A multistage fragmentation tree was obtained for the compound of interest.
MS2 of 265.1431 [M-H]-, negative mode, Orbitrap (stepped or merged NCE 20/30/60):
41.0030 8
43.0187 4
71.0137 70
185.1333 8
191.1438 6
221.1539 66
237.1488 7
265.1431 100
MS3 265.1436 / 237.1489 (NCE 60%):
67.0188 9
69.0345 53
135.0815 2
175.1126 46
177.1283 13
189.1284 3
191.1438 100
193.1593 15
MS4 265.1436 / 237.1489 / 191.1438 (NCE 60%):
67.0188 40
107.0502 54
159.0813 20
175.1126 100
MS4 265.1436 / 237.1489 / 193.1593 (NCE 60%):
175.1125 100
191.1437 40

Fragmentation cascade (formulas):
C15H21O4-, minus CO gives C14H21O3-, minus CH2O2 gives C13H19O-
C15H21O4-, minus CO gives C14H21O3-, minus CO2 gives C13H21O-
FORMULA	C15H22O4
SMILES	CC1(C)CCCC2(C)C1CC=C1C(=O)OC(O)C12O
NAME	1,9b-dihydroxy-6,6,9a-trimethyl-1,5,5a,7,8,9-hexahydrobenzo[e][2]benzofuran-3-one
